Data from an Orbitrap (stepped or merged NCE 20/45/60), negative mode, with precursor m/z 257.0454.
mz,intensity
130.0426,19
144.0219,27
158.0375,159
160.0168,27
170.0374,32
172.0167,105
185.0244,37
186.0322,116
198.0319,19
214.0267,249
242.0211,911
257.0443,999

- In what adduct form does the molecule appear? [M-H]-
- What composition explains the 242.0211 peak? C13H6O5-
- Formula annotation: C14H10O5
- Rings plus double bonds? 10
- What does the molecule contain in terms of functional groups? phenol, methoxy, benzene ring
- Output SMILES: COc1cc(O)cc2oc3cc(O)ccc3c(=O)c12
